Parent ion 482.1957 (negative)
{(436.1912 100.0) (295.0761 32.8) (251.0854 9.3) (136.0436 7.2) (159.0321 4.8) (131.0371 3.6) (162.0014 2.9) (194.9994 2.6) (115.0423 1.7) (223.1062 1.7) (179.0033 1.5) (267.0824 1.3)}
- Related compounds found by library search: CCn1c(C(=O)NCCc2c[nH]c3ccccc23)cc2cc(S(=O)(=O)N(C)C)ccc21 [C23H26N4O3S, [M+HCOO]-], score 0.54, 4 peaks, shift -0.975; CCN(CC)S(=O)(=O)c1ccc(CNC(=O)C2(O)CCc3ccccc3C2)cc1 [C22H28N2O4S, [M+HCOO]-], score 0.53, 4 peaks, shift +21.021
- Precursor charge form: [M+HCOO]-
- Exact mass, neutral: 437.1984
- Neutral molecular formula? C21H31N3O5S
- Assign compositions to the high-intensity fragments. 436.1912 C21H30N3O5S-; 251.0854 C12H15N2O2S-; 136.0436 C4H10NO2S-
- Structure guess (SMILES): CCN(CC)S(=O)(=O)c1cccc(C(=O)NCC(=O)N2CCCC3COCCC32)c1
- Instrument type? Bruker timsTOF Pro 2
- Collision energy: stepped 20/40/60 eV
- Collision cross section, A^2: 206.8
